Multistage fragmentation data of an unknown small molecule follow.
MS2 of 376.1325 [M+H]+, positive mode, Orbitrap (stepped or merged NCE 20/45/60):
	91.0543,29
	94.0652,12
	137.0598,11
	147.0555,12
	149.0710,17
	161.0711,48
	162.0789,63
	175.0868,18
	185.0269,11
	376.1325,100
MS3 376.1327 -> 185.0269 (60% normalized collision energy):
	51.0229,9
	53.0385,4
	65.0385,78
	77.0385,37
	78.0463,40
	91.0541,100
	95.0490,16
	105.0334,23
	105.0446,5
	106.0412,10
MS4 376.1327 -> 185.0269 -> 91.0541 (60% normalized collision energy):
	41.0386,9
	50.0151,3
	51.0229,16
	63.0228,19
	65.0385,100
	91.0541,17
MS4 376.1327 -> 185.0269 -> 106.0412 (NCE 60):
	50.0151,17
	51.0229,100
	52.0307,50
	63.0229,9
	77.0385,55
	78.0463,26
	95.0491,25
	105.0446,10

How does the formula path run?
C18H22N3O4S+ -(C10H13N3O)-> C8H9O3S+ -(CH2O3S)-> C7H7+
C18H22N3O4S+ -(C10H13N3O)-> C8H9O3S+ -(CH3O2S)-> C7H6O+
{"formula": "C18H21N3O4S", "smiles": "COc1ccc(S(=O)(=O)NCCc2nc(-c3ccco3)cn2C)c(C)c1"}
